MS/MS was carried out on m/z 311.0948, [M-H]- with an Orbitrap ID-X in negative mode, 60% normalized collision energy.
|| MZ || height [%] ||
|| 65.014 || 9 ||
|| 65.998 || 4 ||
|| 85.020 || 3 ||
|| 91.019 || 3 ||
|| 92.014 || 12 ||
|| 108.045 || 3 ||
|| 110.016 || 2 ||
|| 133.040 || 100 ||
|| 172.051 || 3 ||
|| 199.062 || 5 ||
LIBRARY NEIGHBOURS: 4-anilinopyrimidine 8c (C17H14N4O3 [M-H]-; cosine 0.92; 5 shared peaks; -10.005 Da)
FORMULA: C16H13FN4O2
FRAGMENTS: 199.062 C10H7N4O-; 108.045 C6H6NO-
RDBE: 12
SMILES: Oc1cccc(Nc2ncc(F)c(Nc3cccc(O)c3)n2)c1
